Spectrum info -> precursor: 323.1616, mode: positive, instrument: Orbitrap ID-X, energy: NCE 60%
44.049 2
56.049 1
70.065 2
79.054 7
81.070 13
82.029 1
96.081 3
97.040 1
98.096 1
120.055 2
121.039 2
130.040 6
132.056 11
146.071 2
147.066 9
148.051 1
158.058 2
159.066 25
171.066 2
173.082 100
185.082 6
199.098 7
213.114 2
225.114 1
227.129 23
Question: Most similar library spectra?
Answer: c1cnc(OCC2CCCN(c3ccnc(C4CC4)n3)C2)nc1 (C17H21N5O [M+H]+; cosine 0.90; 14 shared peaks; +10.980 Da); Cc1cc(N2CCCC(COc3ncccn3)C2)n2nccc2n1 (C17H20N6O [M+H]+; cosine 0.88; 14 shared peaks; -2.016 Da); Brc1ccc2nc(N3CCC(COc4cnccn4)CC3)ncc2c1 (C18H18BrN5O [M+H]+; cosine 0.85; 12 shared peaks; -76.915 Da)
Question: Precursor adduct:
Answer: [M+H]+
Question: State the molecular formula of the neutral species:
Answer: C17H18N6O
Question: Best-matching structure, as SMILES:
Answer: c1cnc(OCC2CCCN(c3ncnc4ncccc34)C2)nc1
